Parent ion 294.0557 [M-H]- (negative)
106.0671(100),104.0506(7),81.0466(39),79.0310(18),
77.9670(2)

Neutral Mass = 295.0627
Candidate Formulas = C12H10F5NO2 (-0.7 ppm), C12H13N3O4S (+1.0 ppm), C14H15Cl2N3 (-4.5 ppm), C10H18NO5PS (-4.6 ppm), C9H11F2N3O6 (+4.7 ppm); 52 CHNOPSFCl formulas within 10 ppm
Formula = C12H13N3O4S
Fragments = 106.0671 C7H8N-; 104.0506 C7H6N-; 81.0466 C4H5N2-; 79.0310 C4H3N2-
Smiles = Cc1ccc(NS(=O)(=O)c2cnn(C)c2)cc1C(=O)O
Instrument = Bruker timsTOF Pro 2
Collision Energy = 60 eV
Ccs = 159.7
